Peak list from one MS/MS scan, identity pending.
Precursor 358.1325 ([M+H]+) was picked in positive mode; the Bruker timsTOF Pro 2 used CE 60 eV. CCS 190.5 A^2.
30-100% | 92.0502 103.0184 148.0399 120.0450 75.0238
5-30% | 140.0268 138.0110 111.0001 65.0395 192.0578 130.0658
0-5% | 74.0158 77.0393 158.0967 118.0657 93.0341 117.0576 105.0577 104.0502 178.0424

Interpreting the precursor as [M+H]+ gives M = 358.1325 - 1.0073, i.e. 357.1252 Da.
The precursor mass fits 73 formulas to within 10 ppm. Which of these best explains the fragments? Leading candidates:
C12H20ClN9S +0.4 ppm, 100%
C14H17F2N5O4 +1.0 ppm, 100%
C19H20ClN3O2 +2.3 ppm, 100%
C18H20N3O3P +2.8 ppm, 100%
C14H21Cl2N7 +4.7 ppm, 100%
Coverage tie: C19H20ClN3O2 and C14H21Cl2N7. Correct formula C19H20ClN3O2, mass error +2.3 ppm, RDBE 11.
So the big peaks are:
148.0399 C8H6NO2+, loss of C11H15ClN2
140.0268 C7H7ClN+, loss of C12H14N2O2
138.0110 C7H5ClN+, loss of C12H16N2O2
120.0450 C7H6NO+, loss of C12H15ClN2O
103.0184 C7H3O+, loss of C12H18ClN3O
92.0502 C6H6N+, loss of C13H15ClN2O2
75.0238 C6H3+, loss of C13H18ClN3O2
Observed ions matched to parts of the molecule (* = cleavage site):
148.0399 *C(=O)c1cccc(C(N)=O)c1
120.0450 *c1cccc(C(N)=O)c1
Verdict: c1ccc(C(=O)NCC2CCN(c3ccc(Cl)cc3)C2)cc1C(N)=O (formula C19H20ClN3O2).
